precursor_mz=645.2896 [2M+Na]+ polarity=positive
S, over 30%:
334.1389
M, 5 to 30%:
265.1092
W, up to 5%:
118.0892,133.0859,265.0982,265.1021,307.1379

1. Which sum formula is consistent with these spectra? C15H17N7O
2. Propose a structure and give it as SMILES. c1cn(CC2CCCN2C(=O)c2ccnc3[nH]c(C)nc23)nn1
3. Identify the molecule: 1-{[(2S)-1-{2-methyl-3H-imidazo[4,5-b]pyridine-7-carbonyl}pyrrolidin-2-yl]methyl}-1H-1,2,3-triazole
4. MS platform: Bruker timsTOF Pro 2
5. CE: 20/40/60 eV combined
6. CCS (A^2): 244.3
